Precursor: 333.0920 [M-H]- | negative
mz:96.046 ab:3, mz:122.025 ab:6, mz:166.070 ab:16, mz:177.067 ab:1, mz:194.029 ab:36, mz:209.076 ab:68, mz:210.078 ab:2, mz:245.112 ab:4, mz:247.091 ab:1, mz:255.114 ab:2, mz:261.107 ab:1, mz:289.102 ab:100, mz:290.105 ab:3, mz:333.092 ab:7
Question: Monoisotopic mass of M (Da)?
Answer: 334.0987
Question: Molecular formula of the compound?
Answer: C16H18N2O4S
Question: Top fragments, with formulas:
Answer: 289.102 C15H17N2O2S-, 209.076 C10H13N2OS-, 166.070 C9H12NS-
Question: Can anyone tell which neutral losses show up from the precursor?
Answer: CO2 (carbon dioxide) to 289.102
Question: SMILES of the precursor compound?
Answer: Cc1nc(C2CCCC2)sc1C(=O)NCc1ccc(C(=O)O)o1
Question: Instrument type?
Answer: Bruker timsTOF Pro 2
Question: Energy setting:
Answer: 20 eV
Question: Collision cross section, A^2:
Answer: 193.3
